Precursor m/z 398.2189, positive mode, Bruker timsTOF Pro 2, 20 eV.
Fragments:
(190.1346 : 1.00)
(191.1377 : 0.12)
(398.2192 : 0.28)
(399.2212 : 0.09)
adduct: [M+H]+
formula: C21H27N5O3
groups: amide, methoxy, tertiary amine, benzene ring, pyridine, piperazine
name: 2-[(3-methoxyphenyl)formamido]-N-{[6-(4-methylpiperazin-1-yl)pyridin-3-yl]methyl}acetamide
smiles: COc1cccc(C(=O)NCC(=O)NCc2ccc(N3CCN(C)CC3)nc2)c1
